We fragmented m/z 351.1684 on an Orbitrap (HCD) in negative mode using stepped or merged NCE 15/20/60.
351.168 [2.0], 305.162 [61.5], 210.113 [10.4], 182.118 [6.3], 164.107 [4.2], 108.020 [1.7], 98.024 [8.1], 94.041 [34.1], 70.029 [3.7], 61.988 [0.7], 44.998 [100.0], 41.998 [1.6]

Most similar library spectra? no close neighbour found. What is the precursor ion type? [M+HCOO]-. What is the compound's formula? C15H22N4O3. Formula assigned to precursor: C16H23N4O5-. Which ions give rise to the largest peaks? 305.162 C15H21N4O3-, 210.113 C11H16NO3-, 94.041 C4H4N3-. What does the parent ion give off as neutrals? CH2O2 (formic acid from the adduct) to 305.162. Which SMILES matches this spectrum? O=C(NC1CCC(CO)CC1)C1CC(=O)N(c2cn[nH]c2)C1.
